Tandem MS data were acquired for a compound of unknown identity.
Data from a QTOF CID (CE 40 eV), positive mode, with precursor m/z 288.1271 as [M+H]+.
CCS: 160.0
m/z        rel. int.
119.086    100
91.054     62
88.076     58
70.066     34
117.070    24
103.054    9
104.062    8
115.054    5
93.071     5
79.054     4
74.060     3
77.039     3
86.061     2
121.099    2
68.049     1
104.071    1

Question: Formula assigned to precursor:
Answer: C13H22NO4S+
Question: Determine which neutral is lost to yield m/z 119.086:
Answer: C4H11NO4S
Question: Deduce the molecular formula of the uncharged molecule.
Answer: C13H21NO4S
Question: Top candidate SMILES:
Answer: Cc1cc(C)c(S(=O)(=O)N(CCO)CCO)cc1C
